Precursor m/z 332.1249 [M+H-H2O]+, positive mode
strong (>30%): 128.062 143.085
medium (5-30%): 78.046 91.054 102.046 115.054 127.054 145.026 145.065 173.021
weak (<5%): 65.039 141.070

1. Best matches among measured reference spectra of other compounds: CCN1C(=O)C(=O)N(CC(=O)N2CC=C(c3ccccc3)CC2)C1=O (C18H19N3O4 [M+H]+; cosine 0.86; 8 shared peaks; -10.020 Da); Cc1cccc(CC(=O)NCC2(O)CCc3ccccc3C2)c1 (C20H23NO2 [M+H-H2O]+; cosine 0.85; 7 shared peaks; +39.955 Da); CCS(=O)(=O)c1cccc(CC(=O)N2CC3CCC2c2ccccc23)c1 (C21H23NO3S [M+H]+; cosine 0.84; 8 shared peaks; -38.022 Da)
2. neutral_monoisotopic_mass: 349.1290
3. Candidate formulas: C19H18F3NO2 (-2.2 ppm), C13H23ClF3NO4 (+4.1 ppm), C19H24ClNOS (+4.2 ppm), C11H21Cl2N9 (-4.3 ppm); 39 CHNOPSFCl formulas within 5 ppm
4. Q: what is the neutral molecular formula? C19H18F3NO2
5. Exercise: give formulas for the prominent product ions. 173.021 C8H4F3O+; 143.085 C11H11+; 128.062 C10H8+; 102.046 C8H6+; 91.054 C7H7+
6. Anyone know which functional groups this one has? amide, alcohol, benzene ring, trifluoromethyl
7. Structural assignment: O=C(NCC1(O)CCc2ccccc2C1)c1ccccc1C(F)(F)F
8. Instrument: Orbitrap ID-X, MSn scans merged into one pseudo-MS2
9. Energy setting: NCE 20/30/40/60 merged
